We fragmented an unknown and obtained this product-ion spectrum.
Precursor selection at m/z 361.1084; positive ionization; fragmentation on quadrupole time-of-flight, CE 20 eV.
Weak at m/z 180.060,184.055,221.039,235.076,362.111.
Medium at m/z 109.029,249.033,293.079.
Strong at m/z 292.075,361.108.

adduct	[M+H]+
neutral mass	360.1005
precursor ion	C15H17N6O3S+
fragments	292.075 C13H14N3O3S+; 249.033 C11H9N2O3S+; 109.029 C6H5O2+
formula	C15H16N6O3S
rdbe	11
groups	amide, furan, thiazole
smiles	Cc1occc1C(=O)Nc1nc(CC(=O)NCCn2ccnn2)cs1
